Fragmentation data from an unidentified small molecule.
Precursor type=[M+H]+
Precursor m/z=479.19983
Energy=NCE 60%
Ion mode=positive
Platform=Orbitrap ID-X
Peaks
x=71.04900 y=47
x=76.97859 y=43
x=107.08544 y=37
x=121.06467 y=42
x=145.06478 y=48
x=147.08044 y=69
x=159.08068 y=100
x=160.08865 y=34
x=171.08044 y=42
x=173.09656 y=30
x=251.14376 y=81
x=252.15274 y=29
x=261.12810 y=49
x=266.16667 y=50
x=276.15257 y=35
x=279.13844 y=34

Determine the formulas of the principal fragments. 266.16667 C19H22O+, 261.12810 C16H18FO2+, 251.14376 C15H20FO2+, 159.08068 C11H11O+, 147.08044 C10H11O+, 145.06478 C10H9O+, 76.97859 C2H2ClO+, 71.04900 C4H7O+. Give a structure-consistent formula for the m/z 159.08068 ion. C11H11O+. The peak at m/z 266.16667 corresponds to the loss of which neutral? C7H11ClFO4. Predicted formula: C26H32ClFO5. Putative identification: clobetasone butyrate. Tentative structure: CCCC(=O)OC1(C(=O)CCl)C(C)CC2C3CCC4=CC(=O)C=CC4(C)C3(F)C(=O)CC21C.
